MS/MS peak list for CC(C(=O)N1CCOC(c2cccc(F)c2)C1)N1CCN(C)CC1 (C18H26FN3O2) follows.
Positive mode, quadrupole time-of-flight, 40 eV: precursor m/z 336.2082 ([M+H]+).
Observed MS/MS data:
Big peaks [over 30%]: m/z 84.081 [C5H10N+] / 127.123 [C7H15N2+]
Mid-size peaks [5 to 30%]: m/z 70.065 [C4H8N+] / 98.084 [C5H10N2+]
Small peaks [up to 5%]: m/z 112.100 [C6H12N2+] / 176.071 [C10H10NO2+]
